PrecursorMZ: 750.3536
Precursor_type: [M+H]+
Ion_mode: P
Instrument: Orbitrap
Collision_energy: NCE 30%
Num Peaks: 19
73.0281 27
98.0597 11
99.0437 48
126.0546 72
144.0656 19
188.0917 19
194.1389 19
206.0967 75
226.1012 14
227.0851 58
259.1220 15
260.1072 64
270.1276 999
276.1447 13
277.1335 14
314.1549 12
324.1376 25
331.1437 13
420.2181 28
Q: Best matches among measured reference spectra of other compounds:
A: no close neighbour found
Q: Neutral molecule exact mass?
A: 749.3458
Q: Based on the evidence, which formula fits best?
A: C39H51N5O8S
Q: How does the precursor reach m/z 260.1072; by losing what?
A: C21H38N4O7S
Q: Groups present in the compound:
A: amide, urea, thioether, benzene ring, alkyne
Q: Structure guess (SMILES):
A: O=C(CCCCC1SCC2NC(=O)NC21)NCCOCCOCCOCCOCCC(=O)NCCC(=O)N1Cc2ccccc2C#Cc2ccccc21
Q: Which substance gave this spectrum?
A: DBCO-PEG4-Biotin
